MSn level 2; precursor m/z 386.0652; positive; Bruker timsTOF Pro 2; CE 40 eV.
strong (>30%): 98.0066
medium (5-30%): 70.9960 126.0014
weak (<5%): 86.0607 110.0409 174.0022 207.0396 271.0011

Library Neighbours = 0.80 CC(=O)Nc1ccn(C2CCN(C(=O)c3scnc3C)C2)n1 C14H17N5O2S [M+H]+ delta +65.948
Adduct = [M+H]+
Neutral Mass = 385.0566
Candidate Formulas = C15H16FN3O4S2 (+3.4 ppm), C18H12F5NOS (+5.1 ppm), C14H16ClN5O4S (-8.4 ppm); 172 CHNOPSFCl formulas within 10 ppm
Formula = C15H16FN3O4S2
Smiles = O=C(Cc1cscn1)Nc1cc(S(=O)(=O)N2CCOCC2)ccc1F
Name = N-[2-fluoro-5-(morpholine-4-sulfonyl)phenyl]-2-(1,3-thiazol-4-yl)acetamide
